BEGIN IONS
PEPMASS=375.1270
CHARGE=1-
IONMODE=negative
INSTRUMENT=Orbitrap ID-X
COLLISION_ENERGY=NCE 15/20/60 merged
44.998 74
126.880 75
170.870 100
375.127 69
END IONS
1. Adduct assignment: [M+Cl]-
2. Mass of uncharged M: 340.1587
3. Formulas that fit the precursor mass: C17H25ClF4 (-1.4 ppm), C15H30ClO4P (+1.7 ppm), C13H26F2N4S2 (+2.7 ppm), C20H21FN2O2 (-3.3 ppm), C21H25O2P (-4.8 ppm); 23 CHNOPSFCl formulas within 5 ppm
4. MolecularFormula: C20H21FN2O2
5. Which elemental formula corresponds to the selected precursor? C20H21ClFN2O2-
6. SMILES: Cc1ccc(CN2CC(C(=O)CNc3ccc(F)cc3)CC2=O)cc1
